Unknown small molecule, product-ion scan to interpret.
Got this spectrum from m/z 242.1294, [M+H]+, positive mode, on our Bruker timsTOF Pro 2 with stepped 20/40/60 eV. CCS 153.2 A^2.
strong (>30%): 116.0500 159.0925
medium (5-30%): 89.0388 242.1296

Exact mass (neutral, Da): 241.1215. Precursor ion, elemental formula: C14H16N3O+. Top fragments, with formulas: 159.0925 C10H11N2+, 116.0500 C8H6N+, 89.0388 C7H5+. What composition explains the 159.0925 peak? C10H11N2+. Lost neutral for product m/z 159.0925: C4H5NO. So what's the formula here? C14H15N3O. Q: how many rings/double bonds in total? 9. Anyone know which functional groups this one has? tertiary amine, nitrile, benzene ring. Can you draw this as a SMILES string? Cc1cc(CN(C)Cc2ccccc2C#N)no1.
